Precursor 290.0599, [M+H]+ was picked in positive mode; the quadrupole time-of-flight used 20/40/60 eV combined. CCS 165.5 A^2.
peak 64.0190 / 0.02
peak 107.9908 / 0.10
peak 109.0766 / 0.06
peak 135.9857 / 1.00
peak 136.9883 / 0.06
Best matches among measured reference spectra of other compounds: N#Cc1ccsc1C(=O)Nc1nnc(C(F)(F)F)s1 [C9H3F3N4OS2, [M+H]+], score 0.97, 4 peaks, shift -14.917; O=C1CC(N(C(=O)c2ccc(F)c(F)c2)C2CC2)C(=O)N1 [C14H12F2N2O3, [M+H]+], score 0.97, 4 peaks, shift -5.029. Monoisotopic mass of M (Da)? 289.0521. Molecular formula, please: C13H11N3O3S. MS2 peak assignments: 135.9857 C6H2NOS+, 109.0766 C6H9N2+, 107.9908 C5H2NS+. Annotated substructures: amide; imide; nitrile; thiophene. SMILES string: N#Cc1csc(C(=O)N(C2CC2)C2CC(=O)NC2=O)c1.
